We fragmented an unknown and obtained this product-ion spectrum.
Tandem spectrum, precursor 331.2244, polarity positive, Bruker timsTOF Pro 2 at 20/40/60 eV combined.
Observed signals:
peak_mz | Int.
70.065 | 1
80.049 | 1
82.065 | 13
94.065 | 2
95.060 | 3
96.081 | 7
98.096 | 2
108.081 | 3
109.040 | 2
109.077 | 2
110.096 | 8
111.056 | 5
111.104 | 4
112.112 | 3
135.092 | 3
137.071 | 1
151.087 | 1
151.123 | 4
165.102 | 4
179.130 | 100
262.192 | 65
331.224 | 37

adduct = [M+H]+
formula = C17H26N6O
groups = tertiary amine, piperidine, pyrazole
smiles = Cn1nccc1C1OCCC1CN1CCC(Cn2ccnn2)CC1
